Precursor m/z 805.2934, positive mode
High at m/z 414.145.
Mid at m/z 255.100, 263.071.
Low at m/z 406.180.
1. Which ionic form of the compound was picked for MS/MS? [2M+Na]+
2. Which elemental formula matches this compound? C22H21N3O4
3. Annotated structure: c1ccc(OC)c(OC)c1Cn1nccc1NC(=O)C1=Cc2ccccc2OC1
4. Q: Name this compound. N-{1-[(2,3-dimethoxyphenyl)methyl]-1H-pyrazol-5-yl}-2H-chromene-3-carboxamide
5. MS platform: Bruker timsTOF Pro 2
6. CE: 60 eV
7. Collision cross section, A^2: 268.8
